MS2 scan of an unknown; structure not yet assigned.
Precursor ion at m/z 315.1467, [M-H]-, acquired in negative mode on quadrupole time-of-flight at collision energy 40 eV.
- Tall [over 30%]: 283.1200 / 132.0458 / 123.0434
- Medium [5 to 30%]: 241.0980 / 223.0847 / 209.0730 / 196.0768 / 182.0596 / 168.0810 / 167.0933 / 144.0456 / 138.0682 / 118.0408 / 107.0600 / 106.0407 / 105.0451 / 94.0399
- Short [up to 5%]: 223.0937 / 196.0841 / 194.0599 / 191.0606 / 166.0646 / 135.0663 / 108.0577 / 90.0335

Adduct [M-H]- -> M = 315.1467 + 1.0073 = 316.1540 Da
Formula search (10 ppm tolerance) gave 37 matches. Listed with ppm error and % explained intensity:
C16H20N4O3 +1.4 ppm, 98%
C10H21N8O2P +4.6 ppm, 93%
C9H17FN10O2 +6.3 ppm, 93%
C12H16N10O +9.9 ppm, 91%
C16H20N4O3 explains the most fragment signal, so it is taken as the formula (+1.4 ppm, 9 rings plus double bonds).
Sub-formulas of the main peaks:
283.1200 C15H15N4O2-, loss of methanol (CH4O)
196.0768 C13H10NO-, loss of C3H9N3O2
132.0458 C8H6NO-, loss of C8H13N3O2
118.0408 C6H4N3-, loss of C10H15NO3
107.0600 C6H7N2-, loss of C10H12N2O3
106.0407 C5H4N3-, loss of C11H15NO3
105.0451 C6H5N2-, loss of C10H14N2O3
So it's COCc1ccccc1C(=O)N1CC(OC)C(c2c[nH]nn2)C1, which fits C16H20N4O3.
